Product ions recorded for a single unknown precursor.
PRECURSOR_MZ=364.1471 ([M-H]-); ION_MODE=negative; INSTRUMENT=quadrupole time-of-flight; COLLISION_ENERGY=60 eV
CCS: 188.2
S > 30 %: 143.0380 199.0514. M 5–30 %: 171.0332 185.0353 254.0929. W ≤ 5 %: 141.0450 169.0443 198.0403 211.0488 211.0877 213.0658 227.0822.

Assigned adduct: [M-H]-. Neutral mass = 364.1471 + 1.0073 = 365.1544 Da.
75 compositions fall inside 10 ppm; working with C21H20FN3O2 (+1.2 ppm; RDBE 13).
With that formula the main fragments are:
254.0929 C14H12N3O2-, loss of C7H7F
199.0514 C11H7N2O2-, loss of C10H12FN
185.0353 C10H5N2O2-, loss of C11H14FN
171.0332 C10H5NO2-, loss of C11H14FN2
143.0380 C9H5NO-, loss of C12H14FN2O
Suggested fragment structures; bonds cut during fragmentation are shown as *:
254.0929 *C1CN(C(=O)c2c[nH]c(=O)c3ccccc23)CCN1
185.0353 *N(*)C(=O)c1c[nH]c(=O)c2ccccc12
171.0332 *C(=O)c1c[nH]c(=O)c2ccccc12
143.0380 *c1c[nH]c(=O)c2ccccc12
Pretty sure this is O=C(c1c[nH]c(=O)c2ccccc12)N1CCNC(Cc2ccc(F)cc2)C1 - formula checks out as C21H20FN3O2.
Any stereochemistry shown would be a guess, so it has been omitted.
